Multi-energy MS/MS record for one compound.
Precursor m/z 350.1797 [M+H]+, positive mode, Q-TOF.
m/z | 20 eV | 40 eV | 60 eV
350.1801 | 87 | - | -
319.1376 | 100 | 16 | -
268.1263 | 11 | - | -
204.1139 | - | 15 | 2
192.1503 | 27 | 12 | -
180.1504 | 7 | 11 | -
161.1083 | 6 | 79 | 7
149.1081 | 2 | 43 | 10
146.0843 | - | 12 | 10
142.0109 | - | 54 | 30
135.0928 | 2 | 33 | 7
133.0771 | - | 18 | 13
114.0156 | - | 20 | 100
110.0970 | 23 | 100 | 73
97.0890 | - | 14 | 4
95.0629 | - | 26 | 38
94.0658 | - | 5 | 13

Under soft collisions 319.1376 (C16H17F2N4O+) leads; under hard collisions 114.0156 (C5H2F2N+) leads.
Q: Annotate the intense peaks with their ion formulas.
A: 319.1376 C16H17F2N4O+; 268.1263 C13H16F2N3O+; 204.1139 C11H14N3O+; 142.0109 C6H2F2NO+; 114.0156 C5H2F2N+; 110.0970 C7H12N+; 97.0890 C6H11N+
Q: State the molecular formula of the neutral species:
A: C17H21F2N5O
Q: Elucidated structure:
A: CN1CCCC(CNC(=O)c2ncc(F)cc2F)C1c1ccnn1C
